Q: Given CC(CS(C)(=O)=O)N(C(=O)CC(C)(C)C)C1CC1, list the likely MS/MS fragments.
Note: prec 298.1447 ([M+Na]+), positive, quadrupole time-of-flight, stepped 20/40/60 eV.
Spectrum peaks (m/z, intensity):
   mass/charge      intensity          label
============================================
        98.096             61        C6H12N+
       100.076             31       C5H10NO+
       140.108            254       C8H14NO+
       196.171           1000      C12H22NO+
       298.145            837  C13H25NNaO3S+
CCS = 237.3
